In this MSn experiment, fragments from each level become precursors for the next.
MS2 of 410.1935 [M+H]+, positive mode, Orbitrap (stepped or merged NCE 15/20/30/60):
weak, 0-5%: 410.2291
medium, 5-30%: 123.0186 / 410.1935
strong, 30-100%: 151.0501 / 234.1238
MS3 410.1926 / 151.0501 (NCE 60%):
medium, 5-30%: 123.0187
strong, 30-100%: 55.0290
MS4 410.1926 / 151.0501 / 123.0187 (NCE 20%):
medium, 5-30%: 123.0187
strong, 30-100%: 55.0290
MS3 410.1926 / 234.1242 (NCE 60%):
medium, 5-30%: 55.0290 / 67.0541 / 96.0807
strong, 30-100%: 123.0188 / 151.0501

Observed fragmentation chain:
C20H24N7O3+, minus C13H17N5O gives C7H7N2O2+, minus C2H4 gives C5H3N2O2+
C20H24N7O3+, minus C8H8N4O gives C12H16N3O2+
What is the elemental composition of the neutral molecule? C20H23N7O3
Molecular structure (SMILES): Cn1cc(-c2cnc(OC3CCN(C(=O)c4cnn5c4OCCC5)CC3)nc2)cn1
